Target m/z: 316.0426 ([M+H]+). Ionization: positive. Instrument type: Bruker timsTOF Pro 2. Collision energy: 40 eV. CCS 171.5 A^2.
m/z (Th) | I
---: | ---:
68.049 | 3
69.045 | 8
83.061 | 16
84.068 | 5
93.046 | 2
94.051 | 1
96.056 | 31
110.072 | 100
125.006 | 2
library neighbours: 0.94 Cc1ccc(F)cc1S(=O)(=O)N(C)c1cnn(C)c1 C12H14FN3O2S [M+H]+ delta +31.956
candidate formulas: C11H13N3O4S2 (+1.8 ppm), C8H9ClF3N5O3 (+2.3 ppm), C10H9F4NO6 (-4.1 ppm), C14H7ClFN5O (+9.5 ppm); 73 CHNOPSFCl formulas within 10 ppm
formula: C11H13N3O4S2
precursor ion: C11H14N3O4S2+
fragments: 110.072 C5H8N3+; 96.056 C4H6N3+; 83.061 C4H7N2+; 69.045 C3H5N2+
groups: carboxylic acid; sulfonamide; thiophene; pyrazole
smiles: Cc1cc(S(=O)(=O)N(C)c2cnn(C)c2)sc1C(=O)O
